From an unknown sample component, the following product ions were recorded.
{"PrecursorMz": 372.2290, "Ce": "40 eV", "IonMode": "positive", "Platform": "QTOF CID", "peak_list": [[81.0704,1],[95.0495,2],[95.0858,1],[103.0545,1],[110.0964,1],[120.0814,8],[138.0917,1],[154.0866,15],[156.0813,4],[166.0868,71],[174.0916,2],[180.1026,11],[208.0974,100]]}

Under [M+H]+, neutral M equals 372.2290 - 1.0073 = 371.2217 Da.
Considering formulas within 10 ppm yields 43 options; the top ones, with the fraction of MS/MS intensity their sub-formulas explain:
C18H30FN3O4 -0.8 ppm, 97%
C19H34NO4P -2.2 ppm, 97%
C21H29N3O3 +2.2 ppm, 100%
C15H30N7O2P +5.0 ppm, 53%
C18H33N3O3S -6.8 ppm, 97%
Final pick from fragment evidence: C21H29N3O3, at +2.2 ppm, RDBE 9.
Formulas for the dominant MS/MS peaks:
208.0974 C11H14NO3+, loss of C10H16N2
180.1026 C10H14NO2+, loss of C11H16N2O
166.0868 C9H12NO2+, loss of C12H18N2O
156.0813 C11H10N+, loss of C10H20N2O3
154.0866 C8H12NO2+, loss of C13H18N2O
120.0814 C8H10N+, loss of C13H20N2O3
Which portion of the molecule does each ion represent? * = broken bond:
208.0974 *C(=O)CCN1C(=O)C2CCCCC2C1=O
180.1026 *CCN1C(=O)C2CCCCC2C1=O
166.0868 *CN1C(=O)C2CCCCC2C1=O
154.0866 *N1C(=O)C2CCCCC2C1=O
All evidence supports C21H29N3O3 with the connectivity CN(C)C(CNC(=O)CCN1C(=O)C2CCCCC2C1=O)c1ccccc1.
